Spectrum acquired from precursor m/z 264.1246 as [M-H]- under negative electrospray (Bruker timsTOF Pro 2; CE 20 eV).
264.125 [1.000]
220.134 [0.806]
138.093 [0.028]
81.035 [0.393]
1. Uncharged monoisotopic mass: 265.1314
2. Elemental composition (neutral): C14H19NO4
3. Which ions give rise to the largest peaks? 220.134 C13H18NO2-, 81.035 C5H5O-
4. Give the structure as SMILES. Cc1ccoc1C(=O)N1CCCCC1CCC(=O)O
